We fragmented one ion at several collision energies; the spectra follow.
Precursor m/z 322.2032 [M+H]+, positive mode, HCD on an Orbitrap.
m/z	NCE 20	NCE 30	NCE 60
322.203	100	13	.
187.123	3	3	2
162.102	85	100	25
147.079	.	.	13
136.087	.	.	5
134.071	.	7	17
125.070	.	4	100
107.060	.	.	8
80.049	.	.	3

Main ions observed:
162.102 C9H12N3+; 147.079 C8H9N3+; 134.071 C7H8N3+
Best-fit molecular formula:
C19H23N5
Resolved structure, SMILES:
CCc1cnc(N2CC(n3c(C(C)C)nc4ccccc43)C2)nc1
